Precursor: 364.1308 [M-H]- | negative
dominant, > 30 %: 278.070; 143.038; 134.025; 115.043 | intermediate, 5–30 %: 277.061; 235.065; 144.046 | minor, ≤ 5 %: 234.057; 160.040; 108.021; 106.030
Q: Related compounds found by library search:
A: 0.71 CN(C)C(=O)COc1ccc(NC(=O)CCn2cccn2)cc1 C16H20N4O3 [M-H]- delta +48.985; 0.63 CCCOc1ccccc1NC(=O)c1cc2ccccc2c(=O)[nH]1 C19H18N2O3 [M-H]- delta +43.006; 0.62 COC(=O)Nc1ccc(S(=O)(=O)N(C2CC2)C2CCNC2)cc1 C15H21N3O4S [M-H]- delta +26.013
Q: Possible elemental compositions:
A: C20H19N3O4 (+1.4 ppm), C18H21F2N3OS (+2.0 ppm), C11H25ClFN3O7 (+4.3 ppm), C14H27ClF3NO2S (-6.1 ppm); 90 CHNOPSFCl formulas within 10 ppm
Q: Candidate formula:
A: C20H19N3O4
Q: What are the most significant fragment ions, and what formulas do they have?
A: 143.038 C9H5NO-; 134.025 C7H4NO2-; 115.043 C8H5N-
Q: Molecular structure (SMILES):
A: c1cc(OCC(=O)N(C)C)ccc1NC(=O)c1cc2ccccc2c(=O)[nH]1
Q: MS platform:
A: Bruker timsTOF Pro 2
Q: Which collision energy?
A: 40 eV
Q: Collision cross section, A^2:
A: 197.7
